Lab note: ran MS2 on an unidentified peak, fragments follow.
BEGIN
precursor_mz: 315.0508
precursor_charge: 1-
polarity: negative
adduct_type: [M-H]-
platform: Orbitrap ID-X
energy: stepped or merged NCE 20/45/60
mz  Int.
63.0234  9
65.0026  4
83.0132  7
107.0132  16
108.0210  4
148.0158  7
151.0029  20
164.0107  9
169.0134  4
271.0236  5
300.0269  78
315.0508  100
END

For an [M-H]- ion, the uncharged species has mass 315.0508 + 1.0073 = 316.0581 Da.
Of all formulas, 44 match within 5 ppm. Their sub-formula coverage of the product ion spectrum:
C16H12O7 -0.7 ppm, 100%
C7H14F2N6O2S2 -2.2 ppm, 100%
C9H12N6O5S -2.9 ppm, 100%
C13H13FO8 -4.3 ppm, 100%
Equal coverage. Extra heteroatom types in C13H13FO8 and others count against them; C16H12O7 stands (-0.7 ppm, RDBE 11).
Explained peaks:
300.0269 C15H8O7-, loss of a methyl radical (CH3)
271.0236 C14H7O6-, loss of C2H4O
164.0107 C8H4O4-, loss of C8H7O3
151.0029 C7H3O4-, loss of C9H8O3; flavonoid A-ring RDA ion (1,3A-)
148.0158 C8H4O3-, loss of C8H7O4
107.0132 C6H3O2-, loss of C10H8O5
63.0234 C5H3-, loss of C11H8O7
Where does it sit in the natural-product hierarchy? Shikimates and Phenylpropanoids; Flavonoids
The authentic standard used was Tamarixetin, C16H12O7, SMILES COc1ccc(-c2oc3cc(O)cc(O)c3c(=O)c2O)cc1O.
